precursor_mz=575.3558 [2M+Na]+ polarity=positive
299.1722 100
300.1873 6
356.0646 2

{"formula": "C16H24N2O2", "fragments": "299.1722 C16H24N2NaO2+", "instrument": "Bruker timsTOF Pro 2", "collision_energy": "20 eV", "ccs": "224.6"}
